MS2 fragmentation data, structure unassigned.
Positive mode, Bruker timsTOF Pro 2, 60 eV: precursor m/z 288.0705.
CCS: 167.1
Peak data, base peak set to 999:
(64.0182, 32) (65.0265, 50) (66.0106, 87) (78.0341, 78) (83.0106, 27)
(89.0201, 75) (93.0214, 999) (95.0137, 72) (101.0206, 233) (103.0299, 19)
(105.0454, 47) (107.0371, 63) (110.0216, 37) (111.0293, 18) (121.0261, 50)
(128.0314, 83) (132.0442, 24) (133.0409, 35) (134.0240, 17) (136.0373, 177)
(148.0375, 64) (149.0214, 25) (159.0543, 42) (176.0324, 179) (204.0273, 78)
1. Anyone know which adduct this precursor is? [M+H]+
2. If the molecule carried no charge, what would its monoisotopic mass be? 287.0630
3. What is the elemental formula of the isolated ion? C10H9F3N5O2+
4. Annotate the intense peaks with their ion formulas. 204.0273 C8H5F3NO2+, 176.0324 C7H5F3NO+, 148.0375 C6H5F3N+, 101.0206 C2H4F3O+, 78.0341 C5H4N+, 66.0106 C2N3+, 65.0265 C4H3N+, 64.0182 C4H2N+
5. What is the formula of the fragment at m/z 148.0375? C6H5F3N+
6. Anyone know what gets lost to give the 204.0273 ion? C2H4N4
7. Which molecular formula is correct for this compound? C10H8F3N5O2
8. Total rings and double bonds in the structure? 8
9. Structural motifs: amide; pyridine; trifluoromethyl
10. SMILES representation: O=C(Nc1nnc[nH]1)c1ccc(OCC(F)(F)F)nc1
